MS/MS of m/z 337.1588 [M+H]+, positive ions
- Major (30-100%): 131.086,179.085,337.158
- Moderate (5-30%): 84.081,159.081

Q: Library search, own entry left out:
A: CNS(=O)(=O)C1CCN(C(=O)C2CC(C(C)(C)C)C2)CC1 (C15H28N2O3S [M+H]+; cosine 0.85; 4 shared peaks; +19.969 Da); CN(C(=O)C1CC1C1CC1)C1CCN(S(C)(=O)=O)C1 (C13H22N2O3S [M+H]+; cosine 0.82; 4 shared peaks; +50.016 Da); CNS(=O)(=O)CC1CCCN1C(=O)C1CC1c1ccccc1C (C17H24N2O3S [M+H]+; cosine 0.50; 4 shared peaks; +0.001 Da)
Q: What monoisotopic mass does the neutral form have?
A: 336.1508
Q: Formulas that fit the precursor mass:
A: C17H24N2O3S (+2.3 ppm), C13H23F2N4O2P (-3.4 ppm), C14H28N2O3S2 (-7.8 ppm), C12H22F2N6OS (-8.5 ppm); 51 CHNOPSFCl formulas within 10 ppm
Q: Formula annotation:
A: C17H24N2O3S
Q: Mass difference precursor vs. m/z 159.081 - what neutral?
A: C6H14N2O2S
Q: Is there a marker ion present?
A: 84.081 = tetrahydropyridinium (piperidine type)
Q: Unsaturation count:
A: 7
Q: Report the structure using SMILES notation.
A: CS(=O)(=O)NC1CCN(C(=O)C2CCc3ccccc3C2)CC1
Q: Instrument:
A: Bruker timsTOF Pro 2
Q: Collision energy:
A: 20 eV
